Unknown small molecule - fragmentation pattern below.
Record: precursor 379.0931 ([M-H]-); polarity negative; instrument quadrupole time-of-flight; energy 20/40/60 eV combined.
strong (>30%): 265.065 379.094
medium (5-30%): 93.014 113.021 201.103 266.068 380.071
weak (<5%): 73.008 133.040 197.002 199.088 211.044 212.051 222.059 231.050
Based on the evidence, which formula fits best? C18H18F2N2O3S
SMILES: O=C(Nc1ccc(S(=O)(=O)NC2CCCC2)cc1)c1ccc(F)cc1F
Title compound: N-[4-(cyclopentylsulfamoyl)phenyl]-2,4-difluorobenzamide
